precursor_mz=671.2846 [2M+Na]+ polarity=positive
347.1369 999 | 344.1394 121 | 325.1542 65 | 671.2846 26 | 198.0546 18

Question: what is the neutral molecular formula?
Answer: C19H20N2O3
Question: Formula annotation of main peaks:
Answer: 347.1369 C19H20N2NaO3+
Question: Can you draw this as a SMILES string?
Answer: O=C(c1ncccc1Oc1ccccc1)N1CC(C2CCOC2)C1
Question: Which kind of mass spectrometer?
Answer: Bruker timsTOF Pro 2
Question: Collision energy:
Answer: 20/40/60 eV combined
Question: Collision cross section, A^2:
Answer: 268.7
